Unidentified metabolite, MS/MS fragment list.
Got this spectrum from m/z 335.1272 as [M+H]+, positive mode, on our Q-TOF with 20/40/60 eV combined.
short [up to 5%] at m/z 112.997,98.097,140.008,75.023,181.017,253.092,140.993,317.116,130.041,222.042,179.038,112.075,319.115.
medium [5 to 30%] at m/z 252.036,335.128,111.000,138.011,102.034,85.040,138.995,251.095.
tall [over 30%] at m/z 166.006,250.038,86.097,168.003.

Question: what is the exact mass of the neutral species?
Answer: 334.1197
Question: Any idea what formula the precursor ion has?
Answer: C16H20ClN4O2+
Question: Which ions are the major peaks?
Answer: 250.038 C11H9ClN3O2+; 166.006 C8H5ClNO+; 138.011 C7H5ClN+; 111.000 C6H4Cl+; 86.097 C5H12N+
Question: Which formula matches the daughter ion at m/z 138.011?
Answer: C7H5ClN+
Question: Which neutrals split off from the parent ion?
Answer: C5H11N (piperidine) to 250.038
Question: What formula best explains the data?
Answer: C16H19ClN4O2
Question: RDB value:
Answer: 9
Question: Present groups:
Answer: amide, aniline nitrogen, benzene ring, piperidine, aryl chloride
Question: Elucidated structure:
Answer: Cc1noc(CNc2cc(Cl)ccc2C(=O)N2CCCCC2)n1
